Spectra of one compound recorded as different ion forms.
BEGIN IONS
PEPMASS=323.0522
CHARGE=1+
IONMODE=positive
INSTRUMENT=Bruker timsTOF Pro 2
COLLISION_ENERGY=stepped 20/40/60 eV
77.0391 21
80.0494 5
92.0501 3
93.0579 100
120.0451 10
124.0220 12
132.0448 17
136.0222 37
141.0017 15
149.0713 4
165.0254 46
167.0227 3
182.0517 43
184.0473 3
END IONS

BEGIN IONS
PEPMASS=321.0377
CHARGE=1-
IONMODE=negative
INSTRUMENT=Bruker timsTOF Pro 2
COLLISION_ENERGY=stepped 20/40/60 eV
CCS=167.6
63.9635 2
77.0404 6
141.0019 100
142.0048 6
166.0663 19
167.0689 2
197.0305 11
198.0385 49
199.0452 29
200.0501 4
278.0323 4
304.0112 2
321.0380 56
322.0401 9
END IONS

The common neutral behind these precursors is 322.0449 from 323.0522 as [M+H]+; 322.0450 from 321.0377 as [M-H]-.
Question: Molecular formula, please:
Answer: C14H14N2O3S2
Question: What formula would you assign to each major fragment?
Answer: from the [M-H]- precursor, 278.0323 C13H12NO2S2-; 141.0019 C6H5O2S-; 77.0404 C6H5-
Question: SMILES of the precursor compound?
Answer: NC(=O)CSc1ccccc1NS(=O)(=O)c1ccccc1
